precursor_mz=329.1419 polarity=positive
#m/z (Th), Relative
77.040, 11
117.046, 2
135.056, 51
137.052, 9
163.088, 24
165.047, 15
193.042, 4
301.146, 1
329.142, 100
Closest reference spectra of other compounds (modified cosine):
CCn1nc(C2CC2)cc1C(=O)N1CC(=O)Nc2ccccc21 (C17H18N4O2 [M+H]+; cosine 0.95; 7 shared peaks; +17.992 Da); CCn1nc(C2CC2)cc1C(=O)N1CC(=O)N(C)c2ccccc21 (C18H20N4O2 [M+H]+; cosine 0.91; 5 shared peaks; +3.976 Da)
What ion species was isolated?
[M+H]+
Possible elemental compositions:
C9H24N6O3S2 (-1.5 ppm), C18H21N2O2P (+1.7 ppm), C17H17FN4O2 (+3.3 ppm), C10H14F2N10O (+8.0 ppm), C22H17FN2 (-9.0 ppm); 51 CHNOPSFCl formulas within 10 ppm
What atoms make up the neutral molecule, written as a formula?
C17H17FN4O2
What's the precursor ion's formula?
C17H18FN4O2+
Which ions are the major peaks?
193.042 C9H6FN2O2+, 165.047 C8H6FN2O+, 137.052 C7H6FN2+
IHD?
11
Structure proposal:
CCn1nc(C2CC2)cc1C(=O)N1CC(=O)Nc2c(F)cccc21
Instrument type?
Bruker timsTOF Pro 2
Which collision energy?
20/40/60 eV combined
